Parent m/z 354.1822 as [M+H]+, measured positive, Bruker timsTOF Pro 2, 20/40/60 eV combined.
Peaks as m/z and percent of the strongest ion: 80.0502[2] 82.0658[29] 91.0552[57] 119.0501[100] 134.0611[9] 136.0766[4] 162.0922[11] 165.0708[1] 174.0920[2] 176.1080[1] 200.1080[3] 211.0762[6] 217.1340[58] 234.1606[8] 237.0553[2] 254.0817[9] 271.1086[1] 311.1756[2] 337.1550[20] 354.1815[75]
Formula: C20H23N3O3
Groups: amide; primary amine; benzene ring; piperidine
Smiles: NC(=O)c1ccccc1OCc1cccc(C(=O)N2CCC(N)CC2)c1
Name: 2-{[3-(4-aminopiperidine-1-carbonyl)phenyl]methoxy}benzamide
